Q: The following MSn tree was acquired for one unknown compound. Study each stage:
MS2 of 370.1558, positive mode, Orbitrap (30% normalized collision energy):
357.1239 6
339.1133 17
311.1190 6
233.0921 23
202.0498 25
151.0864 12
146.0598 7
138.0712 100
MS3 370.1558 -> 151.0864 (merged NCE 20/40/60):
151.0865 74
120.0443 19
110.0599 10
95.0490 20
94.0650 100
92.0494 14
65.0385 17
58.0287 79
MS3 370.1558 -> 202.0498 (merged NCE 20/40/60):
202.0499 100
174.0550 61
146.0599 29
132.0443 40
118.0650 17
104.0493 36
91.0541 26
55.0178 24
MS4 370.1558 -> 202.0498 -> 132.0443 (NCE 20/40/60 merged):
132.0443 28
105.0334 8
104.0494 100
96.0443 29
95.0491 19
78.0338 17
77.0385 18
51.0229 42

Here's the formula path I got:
C20H21FN3O3+ -(C12H10FNO2)-> C8H11N2O+
C20H21FN3O3+ -(C9H13FN2)-> C11H8NO3+ -(C3H2O2)-> C8H6NO+
{"adduct": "[M+H]+", "formula": "C20H20FN3O3", "smiles": "CNC(=O)c1cccc(NC(=O)C2CC(=O)N(c3ccc(F)c(C)c3)C2)c1"}
